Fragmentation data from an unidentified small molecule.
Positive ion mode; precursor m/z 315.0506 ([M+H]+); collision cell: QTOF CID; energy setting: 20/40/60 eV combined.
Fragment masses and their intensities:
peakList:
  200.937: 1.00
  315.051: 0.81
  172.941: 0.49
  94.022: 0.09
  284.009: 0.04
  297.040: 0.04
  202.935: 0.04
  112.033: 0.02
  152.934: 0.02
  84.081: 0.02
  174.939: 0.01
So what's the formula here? C13H16BrFN2O
Write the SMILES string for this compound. CNCC1CCN(C(=O)c2cc(F)ccc2Br)C1
